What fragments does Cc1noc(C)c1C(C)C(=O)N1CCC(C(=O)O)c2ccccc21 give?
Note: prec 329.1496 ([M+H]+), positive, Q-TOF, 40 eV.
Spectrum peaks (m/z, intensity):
Tall [over 30%]: m/z 82.065 [C5H8N+] 124.076 [C7H10NO+] 132.081 [C9H10N+]
Medium [5 to 30%]: m/z 130.065 [C9H8N+]
Short [up to 5%]: m/z 110.060 [C6H8NO+] 117.057 [C8H7N+] 158.060 [C10H8NO+]
CCS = 175.0
